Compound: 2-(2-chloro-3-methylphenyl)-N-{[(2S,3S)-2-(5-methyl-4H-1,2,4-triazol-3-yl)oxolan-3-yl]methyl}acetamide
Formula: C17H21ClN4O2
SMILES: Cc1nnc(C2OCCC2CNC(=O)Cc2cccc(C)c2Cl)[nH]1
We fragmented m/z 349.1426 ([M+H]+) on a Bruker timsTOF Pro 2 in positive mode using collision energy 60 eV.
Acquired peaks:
139.032 999 C8H8Cl+
136.087 582 C7H10N3+
103.055 208 C8H7+
166.098 143 C8H12N3O+
78.037 134
95.060 109
148.087 105 C8H10N3+
134.072 96 C7H8N3+
77.039 94 C6H5+
96.056 90 C4H6N3+
135.080 72 C9H11O+
138.104 69 C7H12N3+
